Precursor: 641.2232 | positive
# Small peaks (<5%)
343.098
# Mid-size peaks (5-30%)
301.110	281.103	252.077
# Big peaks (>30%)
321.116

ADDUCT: [2M+H]+
FORMULA: C15H14F2N4O2
FRAGMENTS: 321.116 C15H15F2N4O2+, 301.110 C15H14FN4O2+, 281.103 C15H13N4O2+, 252.077 C14H10N3O2+
SMILES: CC(C#N)CNC(=O)c1c[nH]nc1-c1cccc(OC(F)F)c1
INSTRUMENT: Bruker timsTOF Pro 2
COLLISION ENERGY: 20 eV
CCS: 239.5
